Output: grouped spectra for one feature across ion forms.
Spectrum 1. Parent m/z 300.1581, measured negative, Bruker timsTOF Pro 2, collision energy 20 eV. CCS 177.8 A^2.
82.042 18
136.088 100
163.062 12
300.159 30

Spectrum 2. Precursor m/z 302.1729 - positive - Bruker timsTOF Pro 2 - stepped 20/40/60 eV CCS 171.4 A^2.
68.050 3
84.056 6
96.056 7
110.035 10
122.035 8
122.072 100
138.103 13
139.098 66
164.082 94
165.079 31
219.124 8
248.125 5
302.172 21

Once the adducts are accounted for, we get 301.1654 from 300.1581 as [M-H]-, 301.1656 from 302.1729 as [M+H]+.
Formula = C14H19N7O
Fragments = from the [M-H]- precursor, 163.062 C7H7N4O-, 136.088 C7H10N3-, 82.042 C3H4N3-
Smiles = O=C(Nc1ccnn1C1CCC1)NC1CCCn2ncnc21
